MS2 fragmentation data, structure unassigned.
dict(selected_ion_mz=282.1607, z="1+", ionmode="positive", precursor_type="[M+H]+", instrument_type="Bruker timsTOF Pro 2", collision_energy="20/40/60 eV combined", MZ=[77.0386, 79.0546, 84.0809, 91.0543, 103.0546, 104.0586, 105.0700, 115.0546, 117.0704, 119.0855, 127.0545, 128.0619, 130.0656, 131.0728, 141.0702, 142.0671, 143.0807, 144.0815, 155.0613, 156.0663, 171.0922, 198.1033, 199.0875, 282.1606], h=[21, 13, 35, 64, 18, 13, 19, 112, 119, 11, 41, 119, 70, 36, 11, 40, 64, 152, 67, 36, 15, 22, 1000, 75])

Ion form [M+H]+; neutral M computed as 282.1607 - 1.0073 = 281.1534.
Within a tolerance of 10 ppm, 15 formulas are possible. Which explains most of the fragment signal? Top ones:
C17H19N3O +2.2 ppm, 93%
C7H17F2N9O +3.6 ppm, 94%
C15H24NO2P -3.7 ppm, 89%
C7H20FN9S -4.3 ppm, 84%
Tied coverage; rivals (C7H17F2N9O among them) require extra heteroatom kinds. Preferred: C17H19N3O, +2.2 ppm, RDBE 10.
Interpretation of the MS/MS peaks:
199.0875 C12H11N2O+, loss of C5H9N
155.0613 C10H7N2+, loss of C7H13NO
142.0671 C10H8N+, loss of C7H12N2O
91.0543 C7H7+, loss of C10H13N3O
84.0809 C5H10N+, loss of C12H10N2O
Explained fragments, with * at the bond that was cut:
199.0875 *C(=O)c1cc(-c2ccc(C)cc2C)[nH]n1
84.0809 *N1CC2(CC2)C1
Final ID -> Cc1ccc(-c2cc(C(=O)N3CC4(CC4)C3)n[nH]2)c(C)c1 | C17H19N3O
